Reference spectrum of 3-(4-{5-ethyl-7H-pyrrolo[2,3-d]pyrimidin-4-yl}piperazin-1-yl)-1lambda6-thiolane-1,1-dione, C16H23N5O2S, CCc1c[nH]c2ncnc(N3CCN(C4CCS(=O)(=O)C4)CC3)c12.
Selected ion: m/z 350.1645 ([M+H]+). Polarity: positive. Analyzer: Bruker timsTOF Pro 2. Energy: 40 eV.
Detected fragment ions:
m/z	intensidade	atribuição
163.0993	4	C8H11N4+
174.0904	6
189.1145	100	C10H13N4+
215.1302	28	C12H15N4+
258.1723	15	C14H20N5+
350.1656	16	C16H24N5O2S+
CCS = 180.7
